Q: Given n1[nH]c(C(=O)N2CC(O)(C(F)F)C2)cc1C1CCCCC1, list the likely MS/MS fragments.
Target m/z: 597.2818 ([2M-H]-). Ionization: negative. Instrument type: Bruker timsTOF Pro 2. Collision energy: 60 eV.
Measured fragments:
s, 30-100%: 105.0457 [C6H5N2-]
m, 5-30%: 89.0158 149.1082 [C9H13N2-] 187.1245 188.1210 214.1340 [C13H16N3-] 231.1136 [C13H15N2O2-] 240.1144 [C14H14N3O-]
w, 0-5%: 163.1268 214.1398 246.1245 [C13H16N3O2-]
